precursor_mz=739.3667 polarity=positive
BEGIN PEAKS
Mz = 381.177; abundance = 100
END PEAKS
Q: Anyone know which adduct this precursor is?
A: [2M+Na]+
Q: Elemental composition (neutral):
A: C20H26N2O4
Q: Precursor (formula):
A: C40H52N4NaO8+
Q: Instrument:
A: Bruker timsTOF Pro 2
Q: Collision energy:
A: 20 eV
Q: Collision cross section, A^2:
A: 256.5
